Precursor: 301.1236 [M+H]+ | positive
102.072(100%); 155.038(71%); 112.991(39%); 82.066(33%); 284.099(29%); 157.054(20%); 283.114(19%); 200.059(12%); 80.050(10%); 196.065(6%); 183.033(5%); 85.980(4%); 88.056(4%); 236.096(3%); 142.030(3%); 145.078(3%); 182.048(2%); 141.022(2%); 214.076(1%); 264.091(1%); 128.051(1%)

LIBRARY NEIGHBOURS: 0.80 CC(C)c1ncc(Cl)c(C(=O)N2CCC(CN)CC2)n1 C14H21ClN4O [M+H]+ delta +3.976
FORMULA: C13H18ClFN4O
FRAGMENTS: 284.099 C13H16ClFN3O+; 283.114 C13H17ClFN4+; 200.059 C8H11ClN3O+; 102.072 C5H9FN+; 82.066 C5H8N+
SMILES: CC(C)c1ncc(Cl)c(C(=O)NCC2CC(F)CN2)n1
INSTRUMENT: Bruker timsTOF Pro 2
COLLISION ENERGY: 40 eV
CCS: 172.0
